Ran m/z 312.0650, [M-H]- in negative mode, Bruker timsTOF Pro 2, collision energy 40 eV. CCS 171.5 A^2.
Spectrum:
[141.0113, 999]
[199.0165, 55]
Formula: C14H16ClNO5
Groups: carboxylic acid, amide, benzene ring, morpholine, aryl chloride
Smiles: Cc1cc(OCC(=O)N2CCOCC2C(=O)O)ccc1Cl
